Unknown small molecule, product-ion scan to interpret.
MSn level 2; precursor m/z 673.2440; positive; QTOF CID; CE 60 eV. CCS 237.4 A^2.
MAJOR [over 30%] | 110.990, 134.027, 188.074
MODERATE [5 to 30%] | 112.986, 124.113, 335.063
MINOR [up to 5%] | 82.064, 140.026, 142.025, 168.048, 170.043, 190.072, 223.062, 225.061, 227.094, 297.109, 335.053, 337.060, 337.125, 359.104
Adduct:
[2M+H]+
Which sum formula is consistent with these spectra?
C13H24N2O4S2
Identify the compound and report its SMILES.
O=S(=O)(CC1CCC1)NC1CCCN(S(=O)(=O)C2CC2)C1
Name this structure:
1-cyclobutyl-N-[(3R)-1-(cyclopropanesulfonyl)piperidin-3-yl]methanesulfonamide
